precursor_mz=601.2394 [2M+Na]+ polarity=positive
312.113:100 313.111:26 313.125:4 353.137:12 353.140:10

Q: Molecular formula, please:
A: C15H19N3OS
Q: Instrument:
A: Bruker timsTOF Pro 2
Q: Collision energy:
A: 20 eV
Q: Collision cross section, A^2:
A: 224.4
